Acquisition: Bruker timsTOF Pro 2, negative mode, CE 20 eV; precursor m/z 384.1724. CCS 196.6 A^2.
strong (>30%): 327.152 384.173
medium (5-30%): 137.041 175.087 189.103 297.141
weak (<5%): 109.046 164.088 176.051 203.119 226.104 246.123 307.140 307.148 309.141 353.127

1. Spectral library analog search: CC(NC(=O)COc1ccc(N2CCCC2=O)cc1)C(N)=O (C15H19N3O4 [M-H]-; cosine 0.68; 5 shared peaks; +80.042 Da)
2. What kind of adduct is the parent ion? [M-H]-
3. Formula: C21H24FN3O3
4. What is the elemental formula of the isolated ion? C21H23FN3O3-
5. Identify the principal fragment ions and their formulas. 327.152 C19H20FN2O2-; 297.141 C18H18FN2O-; 189.103 C11H13N2O-; 175.087 C10H11N2O-; 137.041 C8H6FO-
6. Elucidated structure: CNC(=O)C(NC(=O)CN1CCOC(c2cccc(F)c2)C1)c1ccccc1
